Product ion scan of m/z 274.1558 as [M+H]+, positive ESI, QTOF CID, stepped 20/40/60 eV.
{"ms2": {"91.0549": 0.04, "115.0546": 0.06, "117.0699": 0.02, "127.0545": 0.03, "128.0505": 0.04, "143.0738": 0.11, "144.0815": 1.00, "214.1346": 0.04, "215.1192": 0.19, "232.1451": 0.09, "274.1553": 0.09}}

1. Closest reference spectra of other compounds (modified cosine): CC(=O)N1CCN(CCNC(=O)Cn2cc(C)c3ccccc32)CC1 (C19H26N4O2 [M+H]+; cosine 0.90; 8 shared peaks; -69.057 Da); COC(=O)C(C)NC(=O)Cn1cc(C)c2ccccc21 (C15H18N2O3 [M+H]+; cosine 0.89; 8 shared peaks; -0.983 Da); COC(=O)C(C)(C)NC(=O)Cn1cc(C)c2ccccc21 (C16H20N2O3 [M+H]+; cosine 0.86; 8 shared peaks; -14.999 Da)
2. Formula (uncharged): C15H19N3O2
3. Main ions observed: 232.1451 C13H18N3O+, 215.1192 C13H15N2O+, 214.1346 C13H16N3+, 144.0815 C10H10N+, 143.0738 C10H9N+, 128.0505 C9H6N+, 115.0546 C9H7+
4. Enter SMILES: C(CNC(=O)Cn1cc(C)c2ccccc21)NC(C)=O
